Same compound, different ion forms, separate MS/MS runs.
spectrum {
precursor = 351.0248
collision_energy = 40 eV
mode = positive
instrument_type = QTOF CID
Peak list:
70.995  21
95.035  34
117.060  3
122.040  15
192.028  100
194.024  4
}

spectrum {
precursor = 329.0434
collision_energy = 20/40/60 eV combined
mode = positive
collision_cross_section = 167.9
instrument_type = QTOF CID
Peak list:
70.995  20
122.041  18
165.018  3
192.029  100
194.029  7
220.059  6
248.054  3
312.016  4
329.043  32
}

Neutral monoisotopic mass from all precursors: 328.0356 from 351.0248 as [M+Na]+; 328.0361 from 329.0434 as [M+H]+.
Composition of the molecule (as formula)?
C13H13FN2O3S2
For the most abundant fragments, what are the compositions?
from the [M+Na]+ precursor, 192.028 C10H7FNS+, 70.995 C3H3S+
Canonical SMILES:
c1(-c2ccc(F)cc2)nc(CS(=O)(=O)C(C)C(N)=O)cs1
